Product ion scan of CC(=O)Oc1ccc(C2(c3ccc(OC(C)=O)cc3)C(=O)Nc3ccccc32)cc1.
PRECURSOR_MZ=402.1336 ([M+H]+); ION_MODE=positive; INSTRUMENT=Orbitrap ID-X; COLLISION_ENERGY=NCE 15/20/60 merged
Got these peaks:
      Mass     height annotation
================================
  224.0709        999 C14H10NO2+
  196.0757        223  C13H10NO+
  266.0815        106 C16H12NO3+
  197.0597         28
  402.1350         23 C24H20NO5+
